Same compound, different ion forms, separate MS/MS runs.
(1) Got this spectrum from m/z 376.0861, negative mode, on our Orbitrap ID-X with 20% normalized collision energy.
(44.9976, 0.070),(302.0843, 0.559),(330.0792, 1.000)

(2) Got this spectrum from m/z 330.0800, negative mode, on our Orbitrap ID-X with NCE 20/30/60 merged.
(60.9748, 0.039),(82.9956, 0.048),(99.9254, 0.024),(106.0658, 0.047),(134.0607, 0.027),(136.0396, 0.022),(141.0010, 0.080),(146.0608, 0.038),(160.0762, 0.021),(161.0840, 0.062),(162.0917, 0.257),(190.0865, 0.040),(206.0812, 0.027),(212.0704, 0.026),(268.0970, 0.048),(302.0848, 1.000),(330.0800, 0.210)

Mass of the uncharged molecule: 331.0879 from 376.0861 as [M+HCOO]-, 331.0873 from 330.0800 as [M-H]-.
Q: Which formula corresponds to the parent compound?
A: C17H17NO4S
Q: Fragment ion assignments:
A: from the [M+HCOO]- precursor, 330.0792 C17H16NO4S-, 302.0843 C16H16NO3S-, 44.9976 CHO2-
Q: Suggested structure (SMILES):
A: CCC(=O)Nc1cc(C(=O)OCC(=O)c2cccs2)ccc1C
